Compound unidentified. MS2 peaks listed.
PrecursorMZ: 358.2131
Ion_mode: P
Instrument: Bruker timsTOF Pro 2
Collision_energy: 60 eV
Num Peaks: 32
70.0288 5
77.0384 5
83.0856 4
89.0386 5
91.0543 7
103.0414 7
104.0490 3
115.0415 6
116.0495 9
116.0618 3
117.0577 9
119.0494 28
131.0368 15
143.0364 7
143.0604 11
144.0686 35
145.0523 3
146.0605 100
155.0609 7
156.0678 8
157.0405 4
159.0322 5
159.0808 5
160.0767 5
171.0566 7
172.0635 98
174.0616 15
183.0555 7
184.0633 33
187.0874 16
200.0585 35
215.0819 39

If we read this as [M+H]+, the neutral should be 358.2131 - 1.0073 = 357.2058 Da.
Elemental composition C20H27N3O3 (+1.6 ppm, RDBE 9), picked from 41 formulas within 10 ppm.
Top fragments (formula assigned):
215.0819 C12H11N2O2+, loss of C8H17NO
200.0585 C11H8N2O2+, loss of C9H20NO
187.0874 C11H11N2O+, loss of C9H17NO2
184.0633 C11H8N2O+, loss of C9H20NO2
172.0635 C10H8N2O+, loss of C10H20NO2
144.0686 C9H8N2+, loss of C11H20NO3
143.0604 C9H7N2+, loss of C11H21NO3
So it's COc1ccc(-n2nc(C(=O)N3CCOC(C(C)(C)C)C3)cc2C)cc1, which fits C20H27N3O3.
